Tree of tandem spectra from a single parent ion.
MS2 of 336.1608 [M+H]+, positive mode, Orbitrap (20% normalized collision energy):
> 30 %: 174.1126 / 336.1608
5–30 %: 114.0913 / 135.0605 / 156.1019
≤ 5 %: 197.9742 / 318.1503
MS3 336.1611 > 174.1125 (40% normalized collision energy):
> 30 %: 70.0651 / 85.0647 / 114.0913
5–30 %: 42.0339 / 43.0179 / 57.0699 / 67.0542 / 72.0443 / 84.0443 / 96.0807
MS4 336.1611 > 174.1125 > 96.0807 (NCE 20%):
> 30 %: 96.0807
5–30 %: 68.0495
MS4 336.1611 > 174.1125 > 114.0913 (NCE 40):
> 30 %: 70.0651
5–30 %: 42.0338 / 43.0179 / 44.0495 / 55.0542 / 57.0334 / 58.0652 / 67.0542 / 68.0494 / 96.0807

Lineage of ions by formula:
C18H23FNO4+ -(C10H7FO)-> C8H16NO3+ -(C2H6O3)-> C6H10N+
C18H23FNO4+ -(C10H7FO)-> C8H16NO3+ -(C2H4O2)-> C6H12NO+
1. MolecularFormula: C18H22FNO4
2. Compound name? 3-[1-(5-fluoro-2,3-dihydro-1H-inden-1-yl)-N-[(oxolan-2-yl)methyl]formamido]propanoic acid
3. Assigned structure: C1CCC(CN(CCC(=O)O)C(=O)C2CCc3cc(F)ccc32)O1
